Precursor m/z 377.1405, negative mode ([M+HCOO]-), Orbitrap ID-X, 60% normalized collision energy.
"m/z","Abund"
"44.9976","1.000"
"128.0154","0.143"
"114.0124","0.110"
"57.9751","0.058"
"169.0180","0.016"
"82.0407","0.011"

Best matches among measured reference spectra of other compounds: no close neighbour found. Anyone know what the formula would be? C15H20N6OS. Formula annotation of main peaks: 57.9751 CNS-. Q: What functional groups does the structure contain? amide, aniline nitrogen, thioether, benzene ring, piperazine. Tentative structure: Cc1nnc(SCC(=O)N2CCN(c3ccccc3)CC2)n1N.
